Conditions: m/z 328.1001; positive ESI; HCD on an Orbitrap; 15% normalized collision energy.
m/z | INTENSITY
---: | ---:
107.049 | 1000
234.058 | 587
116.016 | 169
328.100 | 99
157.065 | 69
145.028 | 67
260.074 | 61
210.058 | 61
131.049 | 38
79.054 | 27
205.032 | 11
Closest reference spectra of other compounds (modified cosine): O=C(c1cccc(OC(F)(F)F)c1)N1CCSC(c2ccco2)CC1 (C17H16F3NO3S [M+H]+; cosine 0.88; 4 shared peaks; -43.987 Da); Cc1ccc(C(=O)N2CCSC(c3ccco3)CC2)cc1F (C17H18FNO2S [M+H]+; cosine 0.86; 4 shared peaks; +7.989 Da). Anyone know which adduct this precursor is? [M+H]+. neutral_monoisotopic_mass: 327.0929. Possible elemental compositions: C18H17NO3S (-0.3 ppm), C10H21N3O5S2 (+1.7 ppm), C13H20F3NOS2 (-3.1 ppm); 32 CHNOPSFCl formulas within 5 ppm. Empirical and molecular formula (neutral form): C18H17NO3S. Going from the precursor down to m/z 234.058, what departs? C6H6O. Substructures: amide; thioether; benzene ring; furan. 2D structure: O=C(c1cc2ccccc2o1)N1CCSC(c2ccco2)CC1.
